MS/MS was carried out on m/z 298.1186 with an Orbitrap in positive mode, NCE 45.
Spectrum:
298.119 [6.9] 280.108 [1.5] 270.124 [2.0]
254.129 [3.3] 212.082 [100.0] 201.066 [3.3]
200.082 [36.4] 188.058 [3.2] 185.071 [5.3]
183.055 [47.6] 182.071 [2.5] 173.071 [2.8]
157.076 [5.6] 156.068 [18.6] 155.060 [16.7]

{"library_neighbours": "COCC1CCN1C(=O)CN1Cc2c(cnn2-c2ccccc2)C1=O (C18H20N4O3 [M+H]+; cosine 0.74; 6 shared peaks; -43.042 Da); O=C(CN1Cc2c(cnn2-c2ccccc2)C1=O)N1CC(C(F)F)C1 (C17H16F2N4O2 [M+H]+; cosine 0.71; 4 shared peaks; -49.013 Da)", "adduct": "[M+H]+", "candidate_formulas": "C16H15N3O3 (-0.1 ppm), C13H16FN3O4 (-3.9 ppm), C11H24ClN3S2 (+4.4 ppm); 16 CHNOPSFCl formulas within 5 ppm", "formula": "C16H15N3O3", "precursor_ion": "C16H16N3O3+", "smiles": "O=C(NCC1(C(=O)O)CC1)c1ccc(-c2ccccn2)nc1"}
